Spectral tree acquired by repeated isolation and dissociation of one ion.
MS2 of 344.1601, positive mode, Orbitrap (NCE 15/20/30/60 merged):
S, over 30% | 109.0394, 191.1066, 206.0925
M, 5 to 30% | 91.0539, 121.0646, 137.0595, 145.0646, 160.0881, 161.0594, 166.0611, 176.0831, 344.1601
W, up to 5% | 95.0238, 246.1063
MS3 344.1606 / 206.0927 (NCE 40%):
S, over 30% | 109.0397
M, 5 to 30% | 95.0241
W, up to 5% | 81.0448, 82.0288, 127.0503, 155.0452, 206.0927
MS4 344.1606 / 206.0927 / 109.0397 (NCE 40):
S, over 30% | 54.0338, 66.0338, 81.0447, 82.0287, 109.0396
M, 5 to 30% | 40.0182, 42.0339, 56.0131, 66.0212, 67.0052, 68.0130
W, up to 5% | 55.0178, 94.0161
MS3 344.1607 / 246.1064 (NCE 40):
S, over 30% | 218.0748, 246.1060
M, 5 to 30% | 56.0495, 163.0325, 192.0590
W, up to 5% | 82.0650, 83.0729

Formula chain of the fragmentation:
C18H22N3O4+, minus C8H10O2 gives C10H12N3O2+, minus C5H7NO gives C5H5N2O+
How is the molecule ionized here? [M+H]+
Which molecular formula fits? C18H21N3O4
Identify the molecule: 4-[2-(2,5-dimethoxyphenyl)pyrrolidine-1-carbonyl]-2-methoxypyrimidine
Structure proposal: COc1ccc(OC)c(C2CCCN2C(=O)c2ccnc(OC)n2)c1
